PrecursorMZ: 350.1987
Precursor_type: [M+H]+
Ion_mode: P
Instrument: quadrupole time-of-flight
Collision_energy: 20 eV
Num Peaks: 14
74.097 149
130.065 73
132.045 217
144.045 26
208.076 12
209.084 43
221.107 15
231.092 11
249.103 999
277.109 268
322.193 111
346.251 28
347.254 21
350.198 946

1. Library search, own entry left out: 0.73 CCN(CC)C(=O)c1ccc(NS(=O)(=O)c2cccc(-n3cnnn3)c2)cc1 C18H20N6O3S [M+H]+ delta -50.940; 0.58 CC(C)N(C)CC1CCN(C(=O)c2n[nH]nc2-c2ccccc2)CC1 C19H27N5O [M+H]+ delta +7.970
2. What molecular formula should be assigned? C20H23N5O
3. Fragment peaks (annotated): 277.109 C16H13N4O+; 249.103 C16H13N2O+; 132.045 C8H6NO+; 130.065 C9H8N+; 74.097 C4H12N+
4. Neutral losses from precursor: C4H11N (diethylamine) to 277.109
5. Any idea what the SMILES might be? CCN(CC)Cc1ccccc1NC(=O)c1cccc(-n2ccnn2)c1
